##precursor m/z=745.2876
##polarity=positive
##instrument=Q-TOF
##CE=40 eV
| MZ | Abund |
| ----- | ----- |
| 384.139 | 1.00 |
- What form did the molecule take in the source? [2M+Na]+
- Anyone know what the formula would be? C20H21F2NO3
